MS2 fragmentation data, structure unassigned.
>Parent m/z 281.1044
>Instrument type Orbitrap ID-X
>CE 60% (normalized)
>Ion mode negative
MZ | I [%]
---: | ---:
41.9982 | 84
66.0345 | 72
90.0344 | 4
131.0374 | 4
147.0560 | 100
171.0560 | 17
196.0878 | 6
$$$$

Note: [M-H]- assumed; M = 281.1044 + 1.0073 = 282.1117 Da.
My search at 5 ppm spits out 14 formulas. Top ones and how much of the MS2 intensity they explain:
C15H14N4O2 0.0 ppm, 100%
C7H16ClFN8O -1.0 ppm, 97%
C12H15FN4O3 -4.0 ppm, 98%
C10H14F4N4O +4.6 ppm, 59%
C15H14N4O2 was retained as the molecular formula: 0.0 ppm, RDBE 11, best fragment agreement.
Assigned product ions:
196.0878 C12H10N3-, loss of C3H3NO2
171.0560 C10H7N2O-, loss of C5H6N2O
147.0560 C8H7N2O-, loss of C7H6N2O
90.0344 C6H4N-, loss of C9H9N3O2
66.0345 C4H4N-, loss of C11H9N3O2
41.9982 CNO-, loss of C14H13N3O; cyanate
Substructure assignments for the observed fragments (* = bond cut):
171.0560 *Nc1ccc2c(c1)C(=C(*)C)C(=O)N2
147.0560 *NC(=O)C(*)=C(C)c1ccc[nH]1
66.0345 *c1ccc[nH]1
Pretty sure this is CC(=C1C(=O)Nc2ccc(NC(N)=O)cc21)c1ccc[nH]1 - formula checks out as C15H14N4O2.
Compound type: Organoheterocyclic compounds > Indoles and derivatives > Indolines
